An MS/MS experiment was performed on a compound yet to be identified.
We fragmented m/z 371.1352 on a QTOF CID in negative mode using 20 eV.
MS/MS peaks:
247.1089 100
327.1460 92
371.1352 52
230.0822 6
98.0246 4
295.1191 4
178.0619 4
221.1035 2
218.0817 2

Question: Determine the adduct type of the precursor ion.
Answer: [M-H]-
Question: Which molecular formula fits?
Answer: C18H20N4O5
Question: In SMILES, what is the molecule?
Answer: COc1ccc(CN2CC(C(=O)Nc3ccn(CC(=O)O)n3)CC2=O)cc1
Question: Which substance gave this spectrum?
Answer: 2-(3-{1-[(4-methoxyphenyl)methyl]-5-oxopyrrolidine-3-amido}-1H-pyrazol-1-yl)acetic acid
